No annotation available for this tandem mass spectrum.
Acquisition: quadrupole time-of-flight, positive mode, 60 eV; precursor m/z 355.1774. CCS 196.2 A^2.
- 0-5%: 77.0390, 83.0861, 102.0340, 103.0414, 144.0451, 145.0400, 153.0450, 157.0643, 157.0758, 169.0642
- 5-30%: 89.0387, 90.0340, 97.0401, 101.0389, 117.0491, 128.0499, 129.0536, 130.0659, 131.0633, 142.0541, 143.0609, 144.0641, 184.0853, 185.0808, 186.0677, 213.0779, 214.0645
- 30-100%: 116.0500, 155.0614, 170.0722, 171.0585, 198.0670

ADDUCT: [M+H]+
FORMULA: C19H22N4O3
SMILES: CC(C)(C)CC(O)Cc1nc(-c2ccc(Oc3ncccn3)cc2)no1
